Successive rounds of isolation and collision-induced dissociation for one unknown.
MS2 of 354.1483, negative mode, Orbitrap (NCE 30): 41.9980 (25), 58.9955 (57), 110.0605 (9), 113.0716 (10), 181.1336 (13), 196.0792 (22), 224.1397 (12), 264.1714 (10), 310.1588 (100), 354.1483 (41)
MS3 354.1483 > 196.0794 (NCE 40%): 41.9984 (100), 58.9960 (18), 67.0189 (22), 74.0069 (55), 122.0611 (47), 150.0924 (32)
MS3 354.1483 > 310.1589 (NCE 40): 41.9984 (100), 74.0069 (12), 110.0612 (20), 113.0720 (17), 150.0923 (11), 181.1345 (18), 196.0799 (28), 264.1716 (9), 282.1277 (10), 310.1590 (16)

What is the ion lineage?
C16H24N3O4S- -(C6H10N2O3)-> C10H14NOS-
C16H24N3O4S- -(CO2)-> C15H24N3O2S-
Question: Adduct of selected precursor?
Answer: [M-H]-
Question: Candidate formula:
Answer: C16H25N3O4S
Question: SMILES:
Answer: O=C(NC1CSC(C(=O)O)C1)C1CCN(C(=O)N2CCCC2)CC1
Question: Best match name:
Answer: rac-(2R,4R)-4-[1-(pyrrolidine-1-carbonyl)piperidine-4-amido]thiolane-2-carboxylic acid
